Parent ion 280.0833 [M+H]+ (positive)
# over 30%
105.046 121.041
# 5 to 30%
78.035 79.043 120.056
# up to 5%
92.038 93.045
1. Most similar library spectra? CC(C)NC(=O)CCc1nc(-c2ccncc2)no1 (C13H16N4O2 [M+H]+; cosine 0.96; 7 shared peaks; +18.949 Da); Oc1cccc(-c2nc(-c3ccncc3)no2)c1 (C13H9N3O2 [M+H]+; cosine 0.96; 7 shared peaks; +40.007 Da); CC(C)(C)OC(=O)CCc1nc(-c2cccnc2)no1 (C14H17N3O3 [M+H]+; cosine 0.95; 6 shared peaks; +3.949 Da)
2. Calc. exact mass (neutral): 279.0756
3. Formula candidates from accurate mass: C14H9N5O2 (+1.4 ppm), C7H15F2NO8 (-2.0 ppm), C10H14FNO7 (+2.1 ppm), C8H17ClF3N3S (-8.4 ppm); 29 CHNOPSFCl formulas within 10 ppm
4. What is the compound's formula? C14H9N5O2
5. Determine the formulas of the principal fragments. 120.056 C6H6N3+, 105.046 C6H5N2+, 79.043 C5H5N+, 78.035 C5H4N+
6. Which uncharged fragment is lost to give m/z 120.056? C8H4N2O2
7. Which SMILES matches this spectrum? O=c1[nH]c2cccc(-c3nc(-c4ccncc4)no3)c2[nH]1
8. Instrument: Bruker timsTOF Pro 2
9. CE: 60 eV
10. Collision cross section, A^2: 171.6
